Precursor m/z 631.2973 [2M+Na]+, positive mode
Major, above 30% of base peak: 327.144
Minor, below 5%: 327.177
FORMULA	C15H20N4O3
INSTRUMENT	Bruker timsTOF Pro 2
COLLISION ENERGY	40 eV
CCS	251.6
